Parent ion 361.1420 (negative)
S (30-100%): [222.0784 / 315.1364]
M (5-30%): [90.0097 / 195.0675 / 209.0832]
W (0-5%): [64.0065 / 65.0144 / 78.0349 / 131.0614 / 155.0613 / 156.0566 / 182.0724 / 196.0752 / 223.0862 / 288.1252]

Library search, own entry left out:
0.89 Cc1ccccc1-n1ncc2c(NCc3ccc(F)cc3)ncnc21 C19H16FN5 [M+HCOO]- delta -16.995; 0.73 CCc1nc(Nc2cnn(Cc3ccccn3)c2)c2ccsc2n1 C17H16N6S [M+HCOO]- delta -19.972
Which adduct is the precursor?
[M+HCOO]-
Formula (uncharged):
C18H16N6
Give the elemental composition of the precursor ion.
C19H17N6O2-
In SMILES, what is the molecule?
n1cc2c(NCc3cccnc3)ncnc2n1-c1cccc(C)c1
Instrument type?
Orbitrap ID-X, MSn scans merged into one pseudo-MS2
Which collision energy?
NCE 20/30/40/60 merged
